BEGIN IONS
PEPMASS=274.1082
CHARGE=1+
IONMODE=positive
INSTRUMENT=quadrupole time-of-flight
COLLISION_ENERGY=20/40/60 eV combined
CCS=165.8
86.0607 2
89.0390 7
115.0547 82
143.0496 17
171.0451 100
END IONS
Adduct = [M+H]+
Formula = C15H15NO4
Smiles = O=C(O)CCCNC(=O)c1cccc(-c2ccoc2)c1
